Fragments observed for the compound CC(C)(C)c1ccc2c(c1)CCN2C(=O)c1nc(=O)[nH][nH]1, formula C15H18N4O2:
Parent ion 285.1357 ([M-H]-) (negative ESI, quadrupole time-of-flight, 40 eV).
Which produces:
#MZ|int %
81.994|9
156.081|3
158.098|3
172.114|88
174.129|100
269.105|14
285.135|7
